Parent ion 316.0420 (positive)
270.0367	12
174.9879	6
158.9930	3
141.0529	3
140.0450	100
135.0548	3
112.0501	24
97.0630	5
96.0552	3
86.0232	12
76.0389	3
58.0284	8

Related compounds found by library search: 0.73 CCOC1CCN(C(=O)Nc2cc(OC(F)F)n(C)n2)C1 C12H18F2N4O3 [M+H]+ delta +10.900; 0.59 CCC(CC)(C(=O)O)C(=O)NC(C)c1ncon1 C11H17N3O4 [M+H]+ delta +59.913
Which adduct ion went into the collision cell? [M+H]+
Possible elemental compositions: C11H13N3O4S2 (-0.1 ppm), C9H15FNO6PS (+1.7 ppm), C10H13Cl2F2N3O2 (-1.8 ppm), C13H8F3NO5 (-2.3 ppm), C8H14FN3O5S2 (-3.7 ppm); 33 CHNOPSFCl formulas within 5 ppm
Formula: C11H13N3O4S2
Parent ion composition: C11H14N3O4S2+
Translate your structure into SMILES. c1(C)cc(S(=O)(=O)Nc2cnn(CC(=O)O)c2)c(C)s1
Which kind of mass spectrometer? Orbitrap ID-X
Energy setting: 30% (normalized)
